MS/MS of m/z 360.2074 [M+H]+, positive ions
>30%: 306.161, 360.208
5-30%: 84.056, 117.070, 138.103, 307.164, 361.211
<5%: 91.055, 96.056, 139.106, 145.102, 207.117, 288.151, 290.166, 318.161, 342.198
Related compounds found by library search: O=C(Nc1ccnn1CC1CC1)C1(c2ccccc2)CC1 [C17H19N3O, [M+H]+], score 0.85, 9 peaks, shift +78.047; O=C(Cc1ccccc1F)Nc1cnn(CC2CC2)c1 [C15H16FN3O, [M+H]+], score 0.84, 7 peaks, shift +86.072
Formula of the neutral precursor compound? C23H25N3O
Suggested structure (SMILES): O=C(Nc1ccnn1CC1CC1)C(CCc1ccccc1)c1ccccc1
Which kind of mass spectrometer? Bruker timsTOF Pro 2
CE: 20 eV
Collision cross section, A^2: 191.5
